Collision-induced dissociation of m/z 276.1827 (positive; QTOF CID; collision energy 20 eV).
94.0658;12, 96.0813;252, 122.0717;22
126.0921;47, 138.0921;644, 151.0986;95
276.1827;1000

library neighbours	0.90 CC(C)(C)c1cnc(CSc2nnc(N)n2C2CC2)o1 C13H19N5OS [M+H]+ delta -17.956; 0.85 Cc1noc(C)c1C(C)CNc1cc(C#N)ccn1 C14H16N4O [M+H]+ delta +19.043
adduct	[M+H]+
candidate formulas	C14H21N5O (+3.0 ppm), C12H26N3O2P (-3.1 ppm), C13H26ClN3O (-3.7 ppm), C13H25NO5 (+7.8 ppm), C11H25N5OS (-9.3 ppm); 8 CHNOPSFCl formulas within 10 ppm
formula	C14H21N5O
precursor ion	C14H22N5O+
fragments	151.0986 C7H11N4+; 138.0921 C8H12NO+; 126.0921 C7H12NO+; 96.0813 C6H10N+
smiles	CC(C)(C)c1cnc(CNC2CCc3ncnn3C2)o1
